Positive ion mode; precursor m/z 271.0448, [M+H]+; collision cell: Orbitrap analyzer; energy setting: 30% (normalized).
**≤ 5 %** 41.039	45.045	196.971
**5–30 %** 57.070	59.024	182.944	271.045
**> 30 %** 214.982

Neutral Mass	270.0368
Formula	C11H15BrN2O
Diagnostic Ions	57.070 = butyl cation
Class	Benzene and substituted derivatives / Benzoic acids and derivatives
Groups	amide; benzene ring; aryl bromide
Smiles	CCCCNNC(=O)c1ccc(Br)cc1
